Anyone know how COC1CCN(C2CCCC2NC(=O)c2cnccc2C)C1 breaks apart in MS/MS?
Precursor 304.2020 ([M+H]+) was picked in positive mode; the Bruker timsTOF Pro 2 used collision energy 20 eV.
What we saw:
102.092 | 3 C5H12NO+; 120.045 | 7 C7H6NO+; 137.072 | 7 C7H9N2O+; 168.139 | 2 C10H18NO+; 203.118 | 100 C12H15N2O+; 304.202 | 100 C17H26N3O2+
CCS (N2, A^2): 174.5
